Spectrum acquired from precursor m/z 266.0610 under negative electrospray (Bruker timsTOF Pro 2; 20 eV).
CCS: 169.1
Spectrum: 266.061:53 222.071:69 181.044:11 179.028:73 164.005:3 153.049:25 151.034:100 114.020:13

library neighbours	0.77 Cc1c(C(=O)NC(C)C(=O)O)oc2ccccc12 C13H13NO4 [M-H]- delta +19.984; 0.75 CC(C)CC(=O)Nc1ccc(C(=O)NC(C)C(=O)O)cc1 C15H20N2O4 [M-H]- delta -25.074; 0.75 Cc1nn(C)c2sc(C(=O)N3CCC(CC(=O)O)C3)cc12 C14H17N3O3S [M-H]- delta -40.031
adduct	[M-H]-
formula	C11H13N3O3S
precursor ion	C11H12N3O3S-
rdbe	7
smiles	Cc1nn(C)c2sc(C(=O)NC(C)C(=O)O)cc12
